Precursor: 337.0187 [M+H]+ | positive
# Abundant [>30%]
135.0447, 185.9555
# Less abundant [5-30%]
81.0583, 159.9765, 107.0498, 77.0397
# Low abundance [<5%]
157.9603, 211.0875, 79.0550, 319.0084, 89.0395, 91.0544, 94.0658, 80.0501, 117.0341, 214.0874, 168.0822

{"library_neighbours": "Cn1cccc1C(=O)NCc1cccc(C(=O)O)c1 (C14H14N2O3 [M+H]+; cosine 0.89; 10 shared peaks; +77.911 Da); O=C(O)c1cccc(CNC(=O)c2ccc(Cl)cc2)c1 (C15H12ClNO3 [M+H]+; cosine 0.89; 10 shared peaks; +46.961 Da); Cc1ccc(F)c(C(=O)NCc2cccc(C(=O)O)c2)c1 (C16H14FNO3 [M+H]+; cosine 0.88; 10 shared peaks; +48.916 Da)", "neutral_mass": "336.0110", "formula": "C14H13BrN2O3", "precursor_ion": "C14H14BrN2O3+", "fragments": "211.0875 C13H11N2O+; 185.9555 C6H5BrNO+; 159.9765 C5H7BrN+; 157.9603 C5H5BrN+; 135.0447 C8H7O2+; 107.0498 C7H7O+; 81.0583 C5H7N+; 77.0397 C6H5+", "smiles": "c1(C(=O)NCc2cccc(C(=O)O)c2)cc(Br)cn1C", "instrument": "Bruker timsTOF Pro 2", "collision_energy": "40 eV", "ccs": "171.9"}
